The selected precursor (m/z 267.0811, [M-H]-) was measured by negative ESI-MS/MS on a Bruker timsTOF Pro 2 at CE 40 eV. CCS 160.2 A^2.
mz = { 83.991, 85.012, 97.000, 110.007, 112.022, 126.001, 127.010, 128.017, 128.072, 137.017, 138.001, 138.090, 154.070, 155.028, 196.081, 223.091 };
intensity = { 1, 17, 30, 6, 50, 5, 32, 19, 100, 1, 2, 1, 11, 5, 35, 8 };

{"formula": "C12H16N2O3S", "smiles": "O=C(O)C1CCCN(C(=O)CCc2cscn2)C1"}
